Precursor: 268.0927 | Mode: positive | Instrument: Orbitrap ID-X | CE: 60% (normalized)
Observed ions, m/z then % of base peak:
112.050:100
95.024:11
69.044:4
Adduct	[M+H]+
Neutral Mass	267.0855
Precursor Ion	C11H14N3O5+
Fragments	112.050 C4H6N3O+; 95.024 C4H3N2O+; 69.044 C3H5N2+
Formula	C11H13N3O5
Rdbe	7
Class	Nucleosides, nucleotides, and analogues > Pyrimidine nucleosides
Groups	alcohol, aniline nitrogen, pyrimidine, alkyne
Smiles	C#CC1(O)C(CO)OC(n2ccc(N)nc2=O)C1O
Name	ethynylcytidine
